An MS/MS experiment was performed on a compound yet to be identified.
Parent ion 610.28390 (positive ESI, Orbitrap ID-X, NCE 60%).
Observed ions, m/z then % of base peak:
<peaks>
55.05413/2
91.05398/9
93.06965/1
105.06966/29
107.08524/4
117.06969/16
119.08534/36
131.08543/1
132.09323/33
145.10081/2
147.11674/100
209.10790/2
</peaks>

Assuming [M+H]+, what neutral mass results? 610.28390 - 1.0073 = 609.2766 Da.
Of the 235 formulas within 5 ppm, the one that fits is C35H39N5O3S (-1.2 ppm, RDBE 19).
Here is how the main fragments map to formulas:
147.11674 C11H15+, loss of C24H25N5O3S
132.09323 C10H12+, loss of C25H28N5O3S
119.08534 C9H11+, loss of C26H29N5O3S
117.06969 C9H9+, loss of C26H31N5O3S
107.08524 C8H11+, loss of C27H29N5O3S
105.06966 C8H9+, loss of C27H31N5O3S
91.05398 C7H7+, loss of C28H33N5O3S; benzyl/tropylium
Substructure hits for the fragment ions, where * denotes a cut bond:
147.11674 *Cc1ccc(C(C)(C)C)cc1
132.09323 *c1ccc(C(C)(C)C)cc1
107.08524 *CCc1ccc(*)cc1
105.06966 *CCc1ccc(*)cc1
Structure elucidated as CCn1c(CCCc2ccc(-c3ccc(NS(=O)(=O)c4ccccc4)cn3)cc2)nn(Cc2ccc(C(C)(C)C)cc2)c1=O; its formula is C35H39N5O3S.
